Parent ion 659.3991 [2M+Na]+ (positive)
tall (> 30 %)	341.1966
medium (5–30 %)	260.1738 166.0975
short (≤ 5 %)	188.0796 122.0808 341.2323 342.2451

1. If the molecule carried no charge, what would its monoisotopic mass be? 318.2056
2. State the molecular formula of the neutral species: C17H26N4O2
3. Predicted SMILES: CN(C)c1ccnc(C(=O)NC(CC(N)=O)C2CCCCC2)c1
4. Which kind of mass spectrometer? Bruker timsTOF Pro 2
5. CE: 60 eV
6. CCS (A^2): 262.1
